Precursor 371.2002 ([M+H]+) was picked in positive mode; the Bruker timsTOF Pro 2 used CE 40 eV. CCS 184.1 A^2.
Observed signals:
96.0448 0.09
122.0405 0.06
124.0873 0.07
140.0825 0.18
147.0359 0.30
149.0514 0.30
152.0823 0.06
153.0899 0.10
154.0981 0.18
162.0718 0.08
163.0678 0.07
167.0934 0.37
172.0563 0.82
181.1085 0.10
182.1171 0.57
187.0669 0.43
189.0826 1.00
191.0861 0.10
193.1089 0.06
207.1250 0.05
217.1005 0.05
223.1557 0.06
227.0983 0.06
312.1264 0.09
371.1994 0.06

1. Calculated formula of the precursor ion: C19H24FN6O+
2. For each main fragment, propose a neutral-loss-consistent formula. 189.0826 C11H10FN2+, 187.0669 C11H8FN2+, 182.1171 C8H14N4O+, 172.0563 C11H7FN+, 167.0934 C7H11N4O+
3. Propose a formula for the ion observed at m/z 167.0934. C7H11N4O+
4. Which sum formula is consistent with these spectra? C19H23FN6O
5. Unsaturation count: 11
6. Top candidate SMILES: c1(F)cccc(N2CCC(N(C)Cc3cc(=O)[nH]c(N(C)C)n3)C2)c1C#N
